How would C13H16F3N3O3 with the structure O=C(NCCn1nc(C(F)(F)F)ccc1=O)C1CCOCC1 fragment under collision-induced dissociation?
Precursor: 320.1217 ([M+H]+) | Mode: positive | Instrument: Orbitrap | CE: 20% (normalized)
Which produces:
57.070 / 21 | 67.054 / 45 | 85.065 / 410 | 113.060 / 141 | 156.102 / 472 | 191.043 / 302 | 208.069 / 527 | 320.122 / 999
